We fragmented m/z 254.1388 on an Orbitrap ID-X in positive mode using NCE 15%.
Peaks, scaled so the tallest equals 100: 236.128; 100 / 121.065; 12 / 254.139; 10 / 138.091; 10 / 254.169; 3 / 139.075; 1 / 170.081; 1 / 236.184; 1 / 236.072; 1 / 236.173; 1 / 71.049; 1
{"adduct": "[M+H]+", "formula": "C13H19NO4", "precursor_ion": "C13H20NO4+", "fragments": "236.128 C13H18NO3+; 138.091 C8H12NO+; 121.065 C8H9O+", "neutral_losses": "H2O (water) to 236.128", "groups": "carboxylic acid; amide", "smiles": "O=C(NC1C2CCC(C2)C1C(=O)O)C1CCCO1"}
